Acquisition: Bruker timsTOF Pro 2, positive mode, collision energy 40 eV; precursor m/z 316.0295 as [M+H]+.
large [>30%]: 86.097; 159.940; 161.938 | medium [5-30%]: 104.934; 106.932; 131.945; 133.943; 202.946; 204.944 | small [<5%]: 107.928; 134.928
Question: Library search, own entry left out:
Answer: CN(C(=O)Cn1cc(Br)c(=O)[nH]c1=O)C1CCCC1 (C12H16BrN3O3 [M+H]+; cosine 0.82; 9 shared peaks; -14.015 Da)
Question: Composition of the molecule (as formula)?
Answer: C11H14BrN3O3
Question: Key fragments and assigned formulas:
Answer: 202.946 C5H4BrN2O2+; 86.097 C5H12N+
Question: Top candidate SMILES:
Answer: c1c(Br)c(=O)[nH]c(=O)n1CC(=O)N(CC)C1CC1
